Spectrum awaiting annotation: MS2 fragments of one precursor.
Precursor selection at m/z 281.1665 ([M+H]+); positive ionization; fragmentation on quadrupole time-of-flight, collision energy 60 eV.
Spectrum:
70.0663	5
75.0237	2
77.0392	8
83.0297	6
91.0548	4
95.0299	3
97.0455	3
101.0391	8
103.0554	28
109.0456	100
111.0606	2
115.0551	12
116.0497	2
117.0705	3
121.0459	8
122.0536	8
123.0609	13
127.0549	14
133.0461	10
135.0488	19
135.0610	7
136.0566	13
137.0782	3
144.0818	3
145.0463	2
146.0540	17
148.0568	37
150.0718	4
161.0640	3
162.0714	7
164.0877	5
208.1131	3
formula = C15H21FN2O2
smiles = CC(C(=O)N(C)C)N1CCOC(c2cccc(F)c2)C1
name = 2-[2-(3-fluorophenyl)morpholin-4-yl]-N,N-dimethylpropanamide
